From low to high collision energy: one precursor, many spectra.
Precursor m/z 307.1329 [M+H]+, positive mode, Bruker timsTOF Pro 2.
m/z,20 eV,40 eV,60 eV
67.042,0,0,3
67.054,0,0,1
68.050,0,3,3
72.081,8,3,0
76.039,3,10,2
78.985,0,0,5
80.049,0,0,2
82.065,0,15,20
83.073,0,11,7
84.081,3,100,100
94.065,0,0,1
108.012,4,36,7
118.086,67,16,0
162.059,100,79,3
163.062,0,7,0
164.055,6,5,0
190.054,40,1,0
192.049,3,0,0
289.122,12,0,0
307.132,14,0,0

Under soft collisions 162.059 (C6H12NO2S+) leads; under hard collisions 84.081 (C5H10N+) leads.
{"fragments": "289.122 C12H21N2O4S+, 190.054 C7H12NO3S+, 162.059 C6H12NO2S+, 118.086 C5H12NO2+, 108.012 C2H6NO2S+, 84.081 C5H10N+, 83.073 C5H9N+, 82.065 C5H8N+", "formula": "C12H22N2O5S", "smiles": "O=S(C)(=O)N1CCC(C(=O)N(CC(=O)O)C(C)C)CC1", "name": "2-[1-(1-methanesulfonylpiperidin-4-yl)-N-(propan-2-yl)formamido]acetic acid"}
